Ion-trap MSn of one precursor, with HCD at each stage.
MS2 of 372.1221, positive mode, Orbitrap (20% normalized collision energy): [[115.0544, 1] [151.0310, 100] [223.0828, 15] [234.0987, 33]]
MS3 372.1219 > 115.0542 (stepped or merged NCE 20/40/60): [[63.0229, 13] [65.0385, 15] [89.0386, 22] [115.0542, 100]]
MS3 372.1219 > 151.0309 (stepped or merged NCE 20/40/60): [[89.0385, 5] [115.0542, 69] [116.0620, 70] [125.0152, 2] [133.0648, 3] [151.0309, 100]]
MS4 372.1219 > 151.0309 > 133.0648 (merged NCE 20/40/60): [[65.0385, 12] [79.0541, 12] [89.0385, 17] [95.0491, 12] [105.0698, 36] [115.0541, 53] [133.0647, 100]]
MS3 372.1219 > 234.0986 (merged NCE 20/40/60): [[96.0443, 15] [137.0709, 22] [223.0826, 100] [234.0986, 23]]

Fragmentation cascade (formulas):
C18H19ClN5O2+ -(C9H12ClN5O2)-> C9H7+
C18H19ClN5O2+ -(C9H11N5O2)-> C9H8Cl+
C18H19ClN5O2+ -(C8H7Cl)-> C10H12N5O2+
1. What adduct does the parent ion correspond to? [M+H]+
2. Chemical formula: C18H18ClN5O2
3. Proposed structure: Cc1cc(Cn2nnc(C(=O)N3CCC3c3ccc(Cl)cc3)c2C)on1
